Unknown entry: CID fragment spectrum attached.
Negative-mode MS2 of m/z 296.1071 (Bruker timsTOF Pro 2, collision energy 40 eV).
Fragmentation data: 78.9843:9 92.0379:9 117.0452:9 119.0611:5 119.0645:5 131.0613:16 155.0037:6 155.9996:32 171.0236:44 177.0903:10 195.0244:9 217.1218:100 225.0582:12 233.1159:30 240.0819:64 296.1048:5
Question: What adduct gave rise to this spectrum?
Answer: [M-H]-
Question: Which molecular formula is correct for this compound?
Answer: C13H19N3O3S
Question: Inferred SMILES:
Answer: CCC(=O)N1CCC(Nc2ccc(S(C)(=O)=O)cn2)C1
Question: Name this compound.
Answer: 1-{3-[(5-methanesulfonylpyridin-2-yl)amino]pyrrolidin-1-yl}propan-1-one
